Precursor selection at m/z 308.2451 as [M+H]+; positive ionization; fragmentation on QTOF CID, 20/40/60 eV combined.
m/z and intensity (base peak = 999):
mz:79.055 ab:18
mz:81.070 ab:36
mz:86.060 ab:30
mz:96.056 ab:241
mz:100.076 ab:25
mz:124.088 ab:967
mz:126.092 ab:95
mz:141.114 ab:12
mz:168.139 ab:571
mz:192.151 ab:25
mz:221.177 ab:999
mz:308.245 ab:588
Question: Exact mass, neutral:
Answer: 307.2372
Question: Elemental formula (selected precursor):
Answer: C16H30N5O+
Question: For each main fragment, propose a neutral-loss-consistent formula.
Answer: 221.177 C12H21N4+; 168.139 C10H18NO+; 126.092 C7H12NO+; 124.088 C6H10N3+; 96.056 C4H6N3+; 81.070 C6H9+
Question: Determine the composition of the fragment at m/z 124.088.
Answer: C6H10N3+
Question: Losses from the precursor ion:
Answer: C4H9NO (morpholine) to 221.177
Question: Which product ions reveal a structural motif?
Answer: 100.076 = methylene-morpholinium
Question: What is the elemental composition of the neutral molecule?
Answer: C16H29N5O
Question: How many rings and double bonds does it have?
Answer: 5
Question: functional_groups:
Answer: secondary amine; tertiary amine; morpholine
Question: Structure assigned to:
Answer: N-[(2-ethyl-5-methyl-2H-1,2,3-triazol-4-yl)methyl]-2-(morpholin-4-yl)cyclohexan-1-amine
Question: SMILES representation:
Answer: CCn1nc(C)c(CNC2CCCCC2N2CCOCC2)n1
